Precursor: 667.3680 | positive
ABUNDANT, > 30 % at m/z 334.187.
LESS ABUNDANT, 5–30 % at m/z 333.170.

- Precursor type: [2M+H]+
- Molecular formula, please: C16H23N5O3
- Instrument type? Bruker timsTOF Pro 2
- Energy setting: 20 eV
- CCS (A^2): 250.5
